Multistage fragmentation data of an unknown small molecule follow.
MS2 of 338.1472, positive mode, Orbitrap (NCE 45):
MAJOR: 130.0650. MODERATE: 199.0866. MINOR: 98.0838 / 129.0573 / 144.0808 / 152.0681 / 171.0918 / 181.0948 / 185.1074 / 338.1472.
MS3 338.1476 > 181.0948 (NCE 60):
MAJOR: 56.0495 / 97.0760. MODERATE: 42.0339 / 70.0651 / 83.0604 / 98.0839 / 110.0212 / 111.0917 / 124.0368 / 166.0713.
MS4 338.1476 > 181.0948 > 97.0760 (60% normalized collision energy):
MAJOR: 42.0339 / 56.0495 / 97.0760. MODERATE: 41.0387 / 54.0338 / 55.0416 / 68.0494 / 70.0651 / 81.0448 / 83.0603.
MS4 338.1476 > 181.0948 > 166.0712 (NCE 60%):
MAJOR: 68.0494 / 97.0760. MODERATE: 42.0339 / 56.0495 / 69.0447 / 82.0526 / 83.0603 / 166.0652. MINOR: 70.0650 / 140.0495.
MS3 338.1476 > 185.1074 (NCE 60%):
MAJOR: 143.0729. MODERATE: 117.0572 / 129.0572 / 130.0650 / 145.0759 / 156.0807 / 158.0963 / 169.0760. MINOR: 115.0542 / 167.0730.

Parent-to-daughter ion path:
C17H19F3N3O+ -(C10H7NO)-> C7H12F3N2+ -(C2H3F3)-> C5H9N2+
C17H19F3N3O+ -(C10H7NO)-> C7H12F3N2+ -(CH3)-> C6H9F3N2+
C17H19F3N3O+ -(C5H6F3NO)-> C12H13N2+
1. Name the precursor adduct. [M+H]+
2. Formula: C17H18F3N3O
3. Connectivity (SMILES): CC1CN(C(=O)c2ccnc3ccccc23)CCN1CC(F)(F)F
